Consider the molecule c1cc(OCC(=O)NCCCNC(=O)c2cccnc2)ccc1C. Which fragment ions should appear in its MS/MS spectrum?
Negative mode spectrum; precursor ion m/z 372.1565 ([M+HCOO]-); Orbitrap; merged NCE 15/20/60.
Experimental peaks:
41.9980:10[CNO-] 42.0092:3 44.9977:24 106.0657:7[C7H8N-] 107.0498:21[C7H7O-] 121.0402:3[C6H5N2O-] 122.0241:4[C6H4NO2-] 132.0814:14[C9H10N-] 268.1447:20[C16H18N3O-] 326.0209:7 326.1501:100[C18H20N3O3-]
